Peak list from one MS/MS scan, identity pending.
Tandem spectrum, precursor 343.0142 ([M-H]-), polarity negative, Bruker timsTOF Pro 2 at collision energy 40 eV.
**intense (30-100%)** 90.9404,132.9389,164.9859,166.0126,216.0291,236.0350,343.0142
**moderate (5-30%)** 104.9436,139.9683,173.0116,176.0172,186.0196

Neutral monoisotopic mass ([M-H]-): 343.0142 + 1.0073 = 344.0215 Da
Of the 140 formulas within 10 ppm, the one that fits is C11H12ClF3N2O3S (+1.6 ppm, RDBE 5).
Product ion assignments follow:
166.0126 C5H3F3NO2-, loss of C6H8ClNOS
132.9389 C3ClNOS-, loss of C8H11F3NO2
104.9436 C2ClNS-, loss of C9H11F3NO3
Substructures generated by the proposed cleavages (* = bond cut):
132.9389 *c1snc(O)c1Cl
Formula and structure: C11H12ClF3N2O3S; O=C(NC(CC1CCCO1)C(F)(F)F)c1snc(O)c1Cl
